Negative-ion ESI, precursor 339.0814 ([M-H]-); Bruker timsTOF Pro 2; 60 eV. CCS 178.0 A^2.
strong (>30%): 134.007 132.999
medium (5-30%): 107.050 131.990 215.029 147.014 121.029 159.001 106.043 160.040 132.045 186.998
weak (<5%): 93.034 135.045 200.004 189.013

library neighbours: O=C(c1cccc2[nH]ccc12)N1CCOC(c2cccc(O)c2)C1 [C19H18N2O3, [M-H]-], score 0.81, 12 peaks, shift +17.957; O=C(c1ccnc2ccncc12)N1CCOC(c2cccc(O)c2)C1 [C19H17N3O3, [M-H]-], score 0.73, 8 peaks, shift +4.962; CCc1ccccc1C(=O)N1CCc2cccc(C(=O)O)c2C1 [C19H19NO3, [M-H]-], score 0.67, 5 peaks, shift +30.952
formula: C18H16N2O3S
rdbe: 12
smiles: O=C(c1ccc2ncsc2c1)N1CCOC(c2cccc(O)c2)C1
